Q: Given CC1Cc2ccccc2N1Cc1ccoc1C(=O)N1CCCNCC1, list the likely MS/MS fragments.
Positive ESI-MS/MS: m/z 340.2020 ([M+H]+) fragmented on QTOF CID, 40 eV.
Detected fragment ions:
**MAJOR (> 30 %)** 97.0767 [C5H9N2+] / 98.0844 [C5H10N2+] / 109.0291 [C6H5O2+] / 152.0716 [C8H10NO2+] / 207.1137 [C11H15N2O2+] / 240.1035 [C15H14NO2+]
**MODERATE (5–30 %)** 118.0662 [C8H8N+] / 212.1076 [C14H14NO+]
